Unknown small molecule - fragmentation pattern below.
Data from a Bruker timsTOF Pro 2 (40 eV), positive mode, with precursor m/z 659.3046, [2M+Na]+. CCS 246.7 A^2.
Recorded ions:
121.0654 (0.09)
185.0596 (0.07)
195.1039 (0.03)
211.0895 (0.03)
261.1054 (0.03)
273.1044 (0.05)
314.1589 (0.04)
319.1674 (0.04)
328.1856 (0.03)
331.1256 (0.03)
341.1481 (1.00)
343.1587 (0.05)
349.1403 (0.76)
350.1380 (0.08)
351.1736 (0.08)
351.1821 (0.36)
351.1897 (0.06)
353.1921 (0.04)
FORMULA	C17H22N2O4
SMILES	C=CC(O)C(=O)N1CCCN(Cc2ccc(OC)cc2)C(=O)C1
